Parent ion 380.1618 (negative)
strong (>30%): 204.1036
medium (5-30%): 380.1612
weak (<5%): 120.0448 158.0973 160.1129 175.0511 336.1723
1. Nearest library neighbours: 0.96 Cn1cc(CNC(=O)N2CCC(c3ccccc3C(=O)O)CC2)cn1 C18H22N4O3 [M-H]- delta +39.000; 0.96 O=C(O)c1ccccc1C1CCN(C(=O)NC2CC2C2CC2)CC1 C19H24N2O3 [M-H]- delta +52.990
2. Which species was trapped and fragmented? [M-H]-
3. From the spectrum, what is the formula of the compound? C21H23N3O4
4. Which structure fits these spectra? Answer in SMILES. NC(=O)c1ccc(CNC(=O)N2CCC(c3ccccc3C(=O)O)CC2)cc1
5. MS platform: Bruker timsTOF Pro 2
6. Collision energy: stepped 20/40/60 eV
7. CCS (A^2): 197.0
